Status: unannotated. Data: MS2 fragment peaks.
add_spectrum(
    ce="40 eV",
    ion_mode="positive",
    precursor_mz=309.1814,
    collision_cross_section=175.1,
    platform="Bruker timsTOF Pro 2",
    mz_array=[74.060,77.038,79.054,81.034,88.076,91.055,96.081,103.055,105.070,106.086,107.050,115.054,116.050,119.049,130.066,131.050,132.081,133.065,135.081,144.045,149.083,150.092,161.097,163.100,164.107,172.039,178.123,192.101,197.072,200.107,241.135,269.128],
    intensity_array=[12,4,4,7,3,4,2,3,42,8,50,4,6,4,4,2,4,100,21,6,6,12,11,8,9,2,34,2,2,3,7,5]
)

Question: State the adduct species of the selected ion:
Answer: [M+H]+
Question: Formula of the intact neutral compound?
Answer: C16H24N2O4
Question: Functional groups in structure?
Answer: alcohol; methoxy; urea; benzene ring
Question: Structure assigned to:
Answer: 1-[(1R,2S)-2-(4-ethoxyphenyl)cyclopropyl]-3-[(2S)-1-hydroxy-3-methoxypropan-2-yl]urea
Question: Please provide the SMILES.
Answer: c1cc(C2CC2NC(=O)NC(CO)COC)ccc1OCC
